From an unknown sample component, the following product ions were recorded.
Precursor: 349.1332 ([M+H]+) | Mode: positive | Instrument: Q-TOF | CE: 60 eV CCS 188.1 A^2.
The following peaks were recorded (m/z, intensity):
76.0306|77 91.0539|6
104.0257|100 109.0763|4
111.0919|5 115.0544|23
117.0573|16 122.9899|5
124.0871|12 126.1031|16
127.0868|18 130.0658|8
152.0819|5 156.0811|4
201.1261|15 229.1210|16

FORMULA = C16H20N4O3S
SMILES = Cc1nn(C)c(NC(=O)c2cccc(S(=O)(=O)NC3CC3)c2)c1C
NAME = 3-(cyclopropylsulfamoyl)-N-(1,3,4-trimethyl-1H-pyrazol-5-yl)benzamide
